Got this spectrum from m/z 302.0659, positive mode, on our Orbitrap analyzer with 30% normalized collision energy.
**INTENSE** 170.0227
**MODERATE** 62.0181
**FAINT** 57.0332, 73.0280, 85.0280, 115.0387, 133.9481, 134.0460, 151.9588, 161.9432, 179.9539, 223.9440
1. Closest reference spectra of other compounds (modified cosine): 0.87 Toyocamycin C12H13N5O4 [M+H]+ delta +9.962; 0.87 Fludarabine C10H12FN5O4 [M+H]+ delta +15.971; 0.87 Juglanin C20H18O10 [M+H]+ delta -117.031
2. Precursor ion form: [M+H]+
3. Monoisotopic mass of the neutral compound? 301.0578
4. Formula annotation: C10H12ClN5O4
5. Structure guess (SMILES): Nc1nc(Cl)nc2c1ncn2C1OC(CO)C(O)C1O
6. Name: 2-Chloroadenosine
7. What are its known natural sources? Ophiocordyceps sinensis
